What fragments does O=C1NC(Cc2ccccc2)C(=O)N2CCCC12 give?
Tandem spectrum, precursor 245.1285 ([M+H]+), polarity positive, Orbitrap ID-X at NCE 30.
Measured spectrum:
  Peak m/z    rel_int Annotation
--------------------------------
    70.065        100     C4H8N+
    86.096         52
   120.080         55    C8H10N+
   154.074         30 C7H10N2O2+
   245.130         28
